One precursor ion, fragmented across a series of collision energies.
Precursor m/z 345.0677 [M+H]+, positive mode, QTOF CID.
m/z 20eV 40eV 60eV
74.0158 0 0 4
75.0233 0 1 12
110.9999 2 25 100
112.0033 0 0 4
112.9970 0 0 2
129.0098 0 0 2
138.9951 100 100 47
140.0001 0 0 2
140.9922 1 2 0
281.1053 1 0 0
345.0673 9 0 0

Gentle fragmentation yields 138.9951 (C7H4ClO+) as the main ion, while stronger fragmentation makes 110.9999 (C6H4Cl+) the main ion.
FRAGMENTS	138.9951 C7H4ClO+, 110.9999 C6H4Cl+, 75.0233 C6H3+
FORMULA	C14H17ClN2O4S
SMILES	C1OCC1S(=O)(=O)N1CCN(C(=O)c2ccc(Cl)cc2)CC1
